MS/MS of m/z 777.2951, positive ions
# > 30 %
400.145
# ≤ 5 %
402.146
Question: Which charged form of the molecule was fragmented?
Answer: [2M+Na]+
Question: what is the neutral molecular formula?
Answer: C19H21F2N3O3
Question: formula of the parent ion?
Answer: C38H42F4N6NaO6+
Question: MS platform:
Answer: Bruker timsTOF Pro 2
Question: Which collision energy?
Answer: 60 eV
Question: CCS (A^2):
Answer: 281.8
